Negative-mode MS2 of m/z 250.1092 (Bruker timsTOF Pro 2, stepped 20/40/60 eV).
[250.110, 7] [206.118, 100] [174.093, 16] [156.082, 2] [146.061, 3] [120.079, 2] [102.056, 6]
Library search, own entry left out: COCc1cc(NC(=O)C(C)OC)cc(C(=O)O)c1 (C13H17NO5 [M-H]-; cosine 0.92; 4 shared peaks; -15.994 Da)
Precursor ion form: [M-H]-
Candidate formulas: C10H18FNO5 (-1.7 ppm), C13H17NO4 (+2.9 ppm), C14H18FNS (+8.3 ppm), C13H18ClN3 (-9.8 ppm); 10 CHNOPSFCl formulas within 10 ppm
Write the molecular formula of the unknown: C13H17NO4
Elemental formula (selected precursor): C13H16NO4-
What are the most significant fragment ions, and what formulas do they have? 206.118 C12H16NO2-; 174.093 C11H12NO-; 102.056 C4H8NO2-
Enter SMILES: c1(C)cc(C)c(NC(=O)CCOC)cc1C(=O)O
